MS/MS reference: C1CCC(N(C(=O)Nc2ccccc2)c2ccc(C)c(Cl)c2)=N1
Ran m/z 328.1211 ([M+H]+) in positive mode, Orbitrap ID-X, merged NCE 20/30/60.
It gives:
68.0493 : 7.7 | 157.0883 : 6.9 | 173.1071 : 3.2 | 192.0571 : 13.0 | 209.0840 : 100.0 | 328.1215 : 21.2
